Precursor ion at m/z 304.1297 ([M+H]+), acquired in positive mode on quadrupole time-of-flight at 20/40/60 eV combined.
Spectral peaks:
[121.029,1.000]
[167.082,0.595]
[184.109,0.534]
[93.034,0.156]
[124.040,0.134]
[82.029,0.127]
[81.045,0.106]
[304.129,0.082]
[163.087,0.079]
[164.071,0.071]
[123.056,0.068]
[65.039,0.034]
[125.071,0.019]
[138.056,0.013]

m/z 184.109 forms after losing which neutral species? C7H4O2
Identify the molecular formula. C15H17N3O4
Connectivity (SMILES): Cc1noc(C)c1C(=O)NCCNC(=O)c1ccccc1O
